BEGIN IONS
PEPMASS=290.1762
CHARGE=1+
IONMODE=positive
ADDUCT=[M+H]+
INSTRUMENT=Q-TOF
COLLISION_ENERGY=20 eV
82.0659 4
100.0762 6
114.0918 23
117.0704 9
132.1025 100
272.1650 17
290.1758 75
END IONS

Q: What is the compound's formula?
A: C17H23NO3
Q: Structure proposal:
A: c1ccc(C=CCCC(=O)N2CC(OC)CC2CO)cc1
